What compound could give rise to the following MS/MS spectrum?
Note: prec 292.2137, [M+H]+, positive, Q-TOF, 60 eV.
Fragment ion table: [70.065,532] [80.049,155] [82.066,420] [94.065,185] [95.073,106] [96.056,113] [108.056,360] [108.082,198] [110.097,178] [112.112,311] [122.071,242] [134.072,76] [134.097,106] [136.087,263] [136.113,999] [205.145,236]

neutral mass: 291.2059
precursor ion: C15H26N5O+
fragments: 136.113 C9H14N+; 82.066 C5H8N+; 70.065 C4H8N+
formula: C15H25N5O
rdbe: 6
groups: lactam, tertiary amine, piperidine
smiles: CC(C)N1CCCC(N2CCC(c3nnc[nH]3)CC2)C1=O
